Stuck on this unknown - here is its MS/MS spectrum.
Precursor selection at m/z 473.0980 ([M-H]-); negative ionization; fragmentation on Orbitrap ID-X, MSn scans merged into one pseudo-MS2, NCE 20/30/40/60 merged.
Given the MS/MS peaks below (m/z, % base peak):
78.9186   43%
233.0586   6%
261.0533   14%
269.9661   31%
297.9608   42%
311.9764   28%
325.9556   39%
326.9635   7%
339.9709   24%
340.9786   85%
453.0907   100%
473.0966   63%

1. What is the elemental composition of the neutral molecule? C22H24BrFN4O2
2. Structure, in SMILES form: COc1cc2c(Nc3ccc(Br)cc3F)ncnc2cc1OCC1CCN(C)CC1
3. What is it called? Vandetanib
